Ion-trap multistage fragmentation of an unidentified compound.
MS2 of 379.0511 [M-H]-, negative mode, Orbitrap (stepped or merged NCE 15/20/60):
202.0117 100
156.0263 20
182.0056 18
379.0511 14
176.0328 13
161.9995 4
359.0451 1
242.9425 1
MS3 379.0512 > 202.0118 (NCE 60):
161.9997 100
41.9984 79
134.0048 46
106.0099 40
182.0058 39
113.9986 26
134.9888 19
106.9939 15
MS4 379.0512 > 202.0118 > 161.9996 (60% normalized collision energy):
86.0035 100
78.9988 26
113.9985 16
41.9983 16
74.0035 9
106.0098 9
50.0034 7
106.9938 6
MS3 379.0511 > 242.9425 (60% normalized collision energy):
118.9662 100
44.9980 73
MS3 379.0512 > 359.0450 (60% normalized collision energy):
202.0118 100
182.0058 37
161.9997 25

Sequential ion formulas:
C15H9F6N2O3- -(C7H6F3NO)-> C8H3F3NO2- -(F2H2)-> C8HFNO2-
C15H9F6N2O3- -(FH)-> C15H8F5N2O3-
What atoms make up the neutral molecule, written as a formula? C15H10F6N2O3. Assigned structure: O=C(Nc1cc(C(F)(F)F)ccc1O)Nc1cc(C(F)(F)F)ccc1O.
